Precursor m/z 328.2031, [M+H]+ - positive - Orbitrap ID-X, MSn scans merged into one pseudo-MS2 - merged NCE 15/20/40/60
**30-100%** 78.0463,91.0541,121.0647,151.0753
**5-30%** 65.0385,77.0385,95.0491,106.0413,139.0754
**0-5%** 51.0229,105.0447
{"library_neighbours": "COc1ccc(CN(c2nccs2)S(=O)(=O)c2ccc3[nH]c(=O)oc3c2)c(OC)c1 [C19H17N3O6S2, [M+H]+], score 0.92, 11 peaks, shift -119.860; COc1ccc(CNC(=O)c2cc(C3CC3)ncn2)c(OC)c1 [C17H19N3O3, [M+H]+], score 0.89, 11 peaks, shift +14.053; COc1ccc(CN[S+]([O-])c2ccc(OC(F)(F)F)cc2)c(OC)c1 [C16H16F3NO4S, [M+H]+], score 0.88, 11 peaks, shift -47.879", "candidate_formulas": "C17H30NO3P (-1.5 ppm), C18H30ClNO2 (-2.1 ppm), C13H27F2N3O4 (-3.5 ppm), C19H25N3O2 (+3.5 ppm), C9H23F2N9O2 (+4.7 ppm); 13 CHNOPSFCl formulas within 5 ppm", "formula": "C19H25N3O2", "fragments": "151.0753 C9H11O2+, 121.0647 C8H9O+, 91.0541 C7H7+, 78.0463 C6H6+, 65.0385 C5H5+", "diagnostic_ions": "121.0647 = methoxybenzyl, 91.0541 = benzyl/tropylium, 77.0385 = phenyl", "smiles": "COc1ccc(CN2CCN(Cc3ccncc3)CC2)c(OC)c1"}
